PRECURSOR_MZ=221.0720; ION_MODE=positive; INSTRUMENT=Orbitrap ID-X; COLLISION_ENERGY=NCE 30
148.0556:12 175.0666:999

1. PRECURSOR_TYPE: [M+H]+
2. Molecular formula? C11H9FN2O2
3. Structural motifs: carboxylic acid, benzene ring, pyrazole, aryl fluoride
4. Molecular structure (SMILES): O=C(O)Cc1ccn(-c2ccc(F)cc2)n1
